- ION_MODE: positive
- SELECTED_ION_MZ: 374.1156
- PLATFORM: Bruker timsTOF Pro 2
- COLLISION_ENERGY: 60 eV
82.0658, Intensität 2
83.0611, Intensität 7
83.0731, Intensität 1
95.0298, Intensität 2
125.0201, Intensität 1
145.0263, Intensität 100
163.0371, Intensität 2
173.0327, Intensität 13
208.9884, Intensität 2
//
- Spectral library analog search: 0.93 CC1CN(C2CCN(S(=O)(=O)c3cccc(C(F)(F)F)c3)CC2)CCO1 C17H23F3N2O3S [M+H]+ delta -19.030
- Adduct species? [M+H]+
- What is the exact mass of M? 373.1072
- Proposed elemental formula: C16H18F3N3O2S
- Major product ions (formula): 145.0263 C7H4F3+, 83.0611 C4H7N2+
- Anyone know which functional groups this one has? sulfonamide; benzene ring; piperidine; imidazole; trifluoromethyl
- Write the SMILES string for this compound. c1(S(=O)(=O)N2CCC(n3cncc3C)CC2)ccc(C(F)(F)F)cc1
